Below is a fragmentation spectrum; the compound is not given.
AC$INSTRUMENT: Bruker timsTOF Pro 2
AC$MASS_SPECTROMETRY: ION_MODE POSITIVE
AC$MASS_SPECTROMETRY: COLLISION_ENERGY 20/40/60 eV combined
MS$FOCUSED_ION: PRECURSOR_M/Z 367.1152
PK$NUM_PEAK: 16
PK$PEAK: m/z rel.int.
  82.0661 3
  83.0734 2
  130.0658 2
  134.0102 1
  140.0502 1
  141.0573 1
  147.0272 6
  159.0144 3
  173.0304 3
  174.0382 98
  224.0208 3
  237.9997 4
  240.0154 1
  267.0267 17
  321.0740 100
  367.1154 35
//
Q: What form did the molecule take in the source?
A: [M+H]+
Q: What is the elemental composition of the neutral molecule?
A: C17H22N2O3S2
Q: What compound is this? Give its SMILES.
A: C1CCC(OCC)CN1S(=O)(=O)c1cccc(-c2nc(C)cs2)c1
